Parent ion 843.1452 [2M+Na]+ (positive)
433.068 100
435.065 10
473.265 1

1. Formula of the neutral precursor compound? C20H15ClN4O4
2. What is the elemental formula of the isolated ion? C40H30Cl2N8NaO8+
3. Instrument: Bruker timsTOF Pro 2
4. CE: 20 eV
5. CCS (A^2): 281.2
